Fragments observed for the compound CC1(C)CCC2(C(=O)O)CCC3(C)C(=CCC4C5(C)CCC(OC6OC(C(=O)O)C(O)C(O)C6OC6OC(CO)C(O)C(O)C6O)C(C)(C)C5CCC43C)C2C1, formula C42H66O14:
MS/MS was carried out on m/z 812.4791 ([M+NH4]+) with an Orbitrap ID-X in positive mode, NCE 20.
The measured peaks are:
#peak_mz,Rel. Int.
85.0282,41
127.0387,45
141.0177,62
145.0493,158
159.0287,49
163.0599,112
177.1639,31
191.1793,379
201.1631,26
203.1794,133
205.1950,218
217.1956,53
235.1693,49
245.2268,41
247.1692,266
249.1848,49
261.1846,65
321.0817,65
393.3513,78
439.3567,1000
